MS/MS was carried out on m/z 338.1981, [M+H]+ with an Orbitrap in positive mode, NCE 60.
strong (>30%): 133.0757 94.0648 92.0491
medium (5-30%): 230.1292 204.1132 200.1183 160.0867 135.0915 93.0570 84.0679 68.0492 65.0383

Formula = C19H23N5O
Groups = amide, tertiary amine, pyridine, piperazine, pyrimidine
Smiles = c1cncc(CN2CCN(C(=O)c3cc(C)nc(C4CC4)n3)CC2)c1
